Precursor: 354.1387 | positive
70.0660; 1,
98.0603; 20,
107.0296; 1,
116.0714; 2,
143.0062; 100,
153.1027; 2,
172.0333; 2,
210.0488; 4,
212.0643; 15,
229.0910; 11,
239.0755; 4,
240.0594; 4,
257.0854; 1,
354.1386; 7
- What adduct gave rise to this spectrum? [M+H]+
- Formula: C17H21ClFN3O2
- Give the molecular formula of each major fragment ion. 212.0643 C11H12ClFN+, 143.0062 C7H5ClF+, 98.0603 C5H8NO+
- SMILES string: O=C1CCCC(C(=O)NC2CCN(Cc3cc(F)ccc3Cl)C2)N1
- Which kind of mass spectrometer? Bruker timsTOF Pro 2
- Collision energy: 40 eV
- Collision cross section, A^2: 185.1
